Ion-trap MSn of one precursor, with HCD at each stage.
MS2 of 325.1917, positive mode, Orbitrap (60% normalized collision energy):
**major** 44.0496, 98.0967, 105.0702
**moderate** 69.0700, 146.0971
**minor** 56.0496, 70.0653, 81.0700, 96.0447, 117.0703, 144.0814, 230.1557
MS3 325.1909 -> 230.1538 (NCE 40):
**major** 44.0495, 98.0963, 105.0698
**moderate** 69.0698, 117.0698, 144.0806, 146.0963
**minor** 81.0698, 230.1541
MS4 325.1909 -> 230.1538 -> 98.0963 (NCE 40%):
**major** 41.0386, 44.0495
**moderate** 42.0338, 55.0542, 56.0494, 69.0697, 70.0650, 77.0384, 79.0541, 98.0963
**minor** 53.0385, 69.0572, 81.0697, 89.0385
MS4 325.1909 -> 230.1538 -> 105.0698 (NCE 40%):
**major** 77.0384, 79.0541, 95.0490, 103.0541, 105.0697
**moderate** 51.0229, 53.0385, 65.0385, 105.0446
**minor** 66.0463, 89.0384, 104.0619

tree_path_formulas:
C20H25N2O2+ -(C5H5NO)-> C15H20NO+ -(C9H8O)-> C6H12N+
C20H25N2O2+ -(C5H5NO)-> C15H20NO+ -(C7H11NO)-> C8H9+
Adduct	[M+H]+
Formula	C20H24N2O2
Smiles	Cc1cccc(CC(=O)N2CCCC(COc3ccncc3)C2)c1
